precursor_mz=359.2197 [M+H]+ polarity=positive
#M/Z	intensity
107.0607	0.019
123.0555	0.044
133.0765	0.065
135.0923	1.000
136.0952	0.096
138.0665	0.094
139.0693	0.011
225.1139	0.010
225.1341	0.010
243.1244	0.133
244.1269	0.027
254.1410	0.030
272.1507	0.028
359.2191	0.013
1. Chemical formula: C18H26N6O2
2. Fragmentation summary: 243.1244 C13H15N4O+, 138.0665 C6H8N3O+, 135.0923 C8H11N2+
3. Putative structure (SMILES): Cn1cc(CN2CCC(O)C2)c(C(=O)NCc2[nH]nc3c2CCCC3)n1
4. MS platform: Bruker timsTOF Pro 2
5. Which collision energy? 40 eV
6. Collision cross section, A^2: 196.7
